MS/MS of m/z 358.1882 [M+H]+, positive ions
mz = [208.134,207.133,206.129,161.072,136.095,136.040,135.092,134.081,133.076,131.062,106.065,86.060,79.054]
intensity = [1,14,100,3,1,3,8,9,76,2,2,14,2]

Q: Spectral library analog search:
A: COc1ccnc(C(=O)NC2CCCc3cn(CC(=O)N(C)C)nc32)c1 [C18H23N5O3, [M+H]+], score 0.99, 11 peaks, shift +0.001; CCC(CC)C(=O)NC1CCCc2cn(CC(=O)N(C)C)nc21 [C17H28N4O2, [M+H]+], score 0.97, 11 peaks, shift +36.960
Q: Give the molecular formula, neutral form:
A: C18H23N5O3
Q: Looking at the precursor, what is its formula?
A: C18H24N5O3+
Q: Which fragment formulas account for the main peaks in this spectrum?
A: 206.129 C11H16N3O+, 161.072 C9H9N2O+, 135.092 C8H11N2+, 133.076 C8H9N2+, 86.060 C4H8NO+
Q: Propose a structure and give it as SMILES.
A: COc1ncccc1C(=O)NC1CCCc2cn(CC(=O)N(C)C)nc21
Q: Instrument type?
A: Bruker timsTOF Pro 2
Q: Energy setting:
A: 40 eV
Q: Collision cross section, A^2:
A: 187.7
